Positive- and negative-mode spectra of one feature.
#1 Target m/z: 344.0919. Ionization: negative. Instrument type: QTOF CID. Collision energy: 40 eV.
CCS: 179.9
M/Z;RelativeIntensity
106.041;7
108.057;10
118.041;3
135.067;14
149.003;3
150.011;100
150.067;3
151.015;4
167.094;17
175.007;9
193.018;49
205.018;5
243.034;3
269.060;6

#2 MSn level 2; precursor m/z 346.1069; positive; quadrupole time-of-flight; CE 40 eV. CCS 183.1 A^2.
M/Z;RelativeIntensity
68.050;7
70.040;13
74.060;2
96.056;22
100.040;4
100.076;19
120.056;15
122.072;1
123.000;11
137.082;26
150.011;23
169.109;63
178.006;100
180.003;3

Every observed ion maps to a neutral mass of 345.0992 from 344.0919 as [M-H]-, 345.0996 from 346.1069 as [M+H]+.
Question: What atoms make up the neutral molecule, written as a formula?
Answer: C16H16ClN5O2
Question: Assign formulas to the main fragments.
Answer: from the [M-H]- precursor, 193.018 C9H6ClN2O-; 167.094 C7H11N4O-; 150.011 C8H5ClN-; 135.067 C6H7N4-; 108.057 C5H6N3-
Question: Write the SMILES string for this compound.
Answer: COC1CC(c2ncn[nH]2)N(C(=O)c2cc3ccc(Cl)cc3[nH]2)C1
